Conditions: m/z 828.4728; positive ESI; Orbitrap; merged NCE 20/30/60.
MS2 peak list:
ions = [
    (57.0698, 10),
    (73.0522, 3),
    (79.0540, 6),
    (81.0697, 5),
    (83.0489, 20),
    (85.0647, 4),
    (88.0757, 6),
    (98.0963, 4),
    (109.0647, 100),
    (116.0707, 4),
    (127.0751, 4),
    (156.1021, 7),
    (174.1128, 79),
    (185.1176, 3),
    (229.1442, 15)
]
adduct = [M+H]+
fragments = 229.1442 C12H21O4+; 174.1128 C8H16NO3+; 156.1021 C8H14NO2+; 109.0647 C7H9O+; 88.0757 C4H10NO+; 83.0489 C5H7O+; 79.0540 C6H7+; 57.0698 C4H9+
formula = C42H69NO15
name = josamycin
smiles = COC1C(OC(C)=O)CC(=O)OC(C)CC=CC=CC(O)C(C)CC(CC=O)C1OC1OC(C)C(OC2CC(C)(O)C(OC(=O)CC(C)C)C(C)O2)C(N(C)C)C1O
